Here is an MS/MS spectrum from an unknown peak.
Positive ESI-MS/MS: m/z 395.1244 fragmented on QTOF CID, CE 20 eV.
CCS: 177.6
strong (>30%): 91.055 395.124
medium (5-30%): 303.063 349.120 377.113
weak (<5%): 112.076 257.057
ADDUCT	[M+H]+
NEUTRAL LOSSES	H2O (water) to 377.113; CH2O2 (formic acid (or H2O + CO)) to 349.120; C7H8 (toluene) to 303.063
FORMULA	C16H21F3N2O4S
SMILES	O=C(O)C1CCN(S(=O)(=O)N(CCC(F)(F)F)Cc2ccccc2)CC1
